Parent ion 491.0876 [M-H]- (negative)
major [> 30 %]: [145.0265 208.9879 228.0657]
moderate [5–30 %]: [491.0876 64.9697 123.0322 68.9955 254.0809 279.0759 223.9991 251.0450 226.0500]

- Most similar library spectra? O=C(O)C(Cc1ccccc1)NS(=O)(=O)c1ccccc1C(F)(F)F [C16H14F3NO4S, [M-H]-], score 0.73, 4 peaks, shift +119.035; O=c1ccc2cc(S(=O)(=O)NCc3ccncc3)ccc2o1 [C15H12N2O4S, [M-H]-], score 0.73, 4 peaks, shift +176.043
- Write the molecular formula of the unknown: C23H19F3N2O5S
- Give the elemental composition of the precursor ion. C23H18F3N2O5S-
- Major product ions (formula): 123.0322 C6H5NO2-; 68.9955 CF3-; 64.9697 HO2S-
- Any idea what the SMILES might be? O=C(Nc1ccc2c(c1)OCCO2)c1ccc(CNS(=O)(=O)c2cccc(C(F)(F)F)c2)cc1
- MS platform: Orbitrap ID-X, MSn scans merged into one pseudo-MS2
- Collision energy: merged NCE 20/40/45/60
